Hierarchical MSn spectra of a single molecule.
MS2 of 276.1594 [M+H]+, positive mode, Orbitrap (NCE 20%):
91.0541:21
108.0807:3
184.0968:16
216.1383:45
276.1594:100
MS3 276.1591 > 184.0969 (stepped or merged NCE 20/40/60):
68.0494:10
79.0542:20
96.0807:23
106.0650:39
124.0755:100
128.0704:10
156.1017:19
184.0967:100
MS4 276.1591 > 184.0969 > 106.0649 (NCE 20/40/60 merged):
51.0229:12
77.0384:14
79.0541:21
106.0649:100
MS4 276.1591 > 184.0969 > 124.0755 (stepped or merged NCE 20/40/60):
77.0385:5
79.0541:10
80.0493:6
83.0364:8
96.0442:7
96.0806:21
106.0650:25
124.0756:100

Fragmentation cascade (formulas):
C16H22NO3+ -(C7H8)-> C9H14NO3+ -(C2H6O3)-> C7H8N+
C16H22NO3+ -(C7H8)-> C9H14NO3+ -(C2H4O2)-> C7H10NO+
What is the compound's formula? C16H21NO3. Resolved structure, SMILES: COC(=O)C12CCCN1CC(OCc1ccccc1)C2.
